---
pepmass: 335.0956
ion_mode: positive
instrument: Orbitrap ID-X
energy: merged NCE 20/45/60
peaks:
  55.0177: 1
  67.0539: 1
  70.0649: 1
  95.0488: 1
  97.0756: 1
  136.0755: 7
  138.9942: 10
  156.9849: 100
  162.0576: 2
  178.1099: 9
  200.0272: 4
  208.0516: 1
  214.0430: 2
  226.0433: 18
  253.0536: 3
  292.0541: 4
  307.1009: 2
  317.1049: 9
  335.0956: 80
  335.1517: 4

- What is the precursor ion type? [M+H-H2O]+
- Candidate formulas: C17H18ClFN2O3 (-0.3 ppm), C10H17F5N4O2S (-1.0 ppm), C13H19F2N2O5P (-3.1 ppm); 52 CHNOPSFCl formulas within 5 ppm
- Neutral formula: C17H18ClFN2O3
- Functional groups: amide, alcohol, tertiary amine, benzene ring, piperazine, furan, aryl fluoride
- Proposed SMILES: O=C(c1c(F)cccc1Cl)N1CCN(CC(O)c2ccco2)CC1
